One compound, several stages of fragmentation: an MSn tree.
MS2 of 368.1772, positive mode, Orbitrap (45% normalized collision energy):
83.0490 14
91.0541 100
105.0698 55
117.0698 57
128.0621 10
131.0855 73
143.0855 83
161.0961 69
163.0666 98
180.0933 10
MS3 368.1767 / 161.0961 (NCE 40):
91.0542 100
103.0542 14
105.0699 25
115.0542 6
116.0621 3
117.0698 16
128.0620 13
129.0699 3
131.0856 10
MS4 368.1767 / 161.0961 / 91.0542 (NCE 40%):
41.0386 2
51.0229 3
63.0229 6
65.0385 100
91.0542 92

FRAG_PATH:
C21H23FN3O2+, minus C10H10FN3O gives C11H13O+, minus C4H6O gives C7H7+
Q: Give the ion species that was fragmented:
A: [M+H]+
Q: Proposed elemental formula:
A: C21H22FN3O2
Q: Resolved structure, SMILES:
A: Cn1c(CNC(=O)C2(c3ccccc3)CCOCC2)nc2cc(F)ccc21
Q: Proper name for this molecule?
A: N-[(5-fluoro-1-methyl-1H-1,3-benzodiazol-2-yl)methyl]-4-phenyloxane-4-carboxamide
